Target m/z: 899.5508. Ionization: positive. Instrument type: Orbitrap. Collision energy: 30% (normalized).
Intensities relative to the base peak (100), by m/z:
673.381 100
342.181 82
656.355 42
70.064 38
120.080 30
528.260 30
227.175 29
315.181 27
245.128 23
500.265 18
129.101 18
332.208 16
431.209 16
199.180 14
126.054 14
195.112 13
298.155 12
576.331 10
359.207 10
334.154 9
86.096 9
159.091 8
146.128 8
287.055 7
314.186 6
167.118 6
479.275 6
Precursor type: [M+H]+. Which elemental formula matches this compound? C48H70N10O7. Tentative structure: N(C(=O)C1CCCN1C(=O)C1CCCN1C(=O)C(NC(=O)C(N)CC(C)C)C(C)CC)C(Cc1ccccc1)C(=O)NC(Cc1c[nH]c2ccccc12)C(=O)NC(CCCCN)C(N)=O.
